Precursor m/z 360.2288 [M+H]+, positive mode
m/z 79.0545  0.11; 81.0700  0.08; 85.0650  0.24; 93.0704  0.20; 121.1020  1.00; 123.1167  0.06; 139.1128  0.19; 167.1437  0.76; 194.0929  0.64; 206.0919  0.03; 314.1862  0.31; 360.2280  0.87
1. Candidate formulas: C20H29N3O3 (+1.8 ppm), C19H34ClNO3 (-3.3 ppm), C14H30N7O2P (+4.6 ppm), C20H29F4N (-5.8 ppm), C17H33N3O3S (-7.6 ppm); 28 CHNOPSFCl formulas within 10 ppm
2. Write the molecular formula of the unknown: C20H29N3O3
3. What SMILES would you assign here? CCOC1CC(N(C)C(=O)c2cc(C)c(C(N)=O)cn2)C12CCCCC2
4. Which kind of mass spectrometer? Bruker timsTOF Pro 2
5. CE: 20 eV
6. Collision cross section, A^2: 193.2
